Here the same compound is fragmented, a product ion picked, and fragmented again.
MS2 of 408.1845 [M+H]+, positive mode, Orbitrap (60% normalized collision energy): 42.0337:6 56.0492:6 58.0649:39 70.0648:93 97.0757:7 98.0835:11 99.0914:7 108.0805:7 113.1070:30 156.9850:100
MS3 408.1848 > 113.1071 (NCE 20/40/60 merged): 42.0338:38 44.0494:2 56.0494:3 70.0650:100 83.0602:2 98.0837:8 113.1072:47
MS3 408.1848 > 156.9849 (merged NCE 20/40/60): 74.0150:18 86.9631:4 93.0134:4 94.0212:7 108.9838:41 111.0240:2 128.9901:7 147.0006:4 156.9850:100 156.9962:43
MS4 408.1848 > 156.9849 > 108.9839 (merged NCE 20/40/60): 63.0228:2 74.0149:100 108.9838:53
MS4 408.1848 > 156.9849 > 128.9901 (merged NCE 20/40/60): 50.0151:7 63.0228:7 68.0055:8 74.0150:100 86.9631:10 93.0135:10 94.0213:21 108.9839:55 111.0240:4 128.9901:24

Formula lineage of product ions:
C21H28ClFN3O2+ -(C15H15ClFNO2)-> C6H13N2+
C21H28ClFN3O2+ -(C14H25N3O)-> C7H3ClFO+ -(CHFO)-> C6H2Cl+
C21H28ClFN3O2+ -(C14H25N3O)-> C7H3ClFO+ -(CO)-> C6H3ClF+
Neutral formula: C21H27ClFN3O2. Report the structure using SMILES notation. C1CC(OCC#CCN2CCN(C)CC2)CCN1C(=O)c1c(F)cccc1Cl.
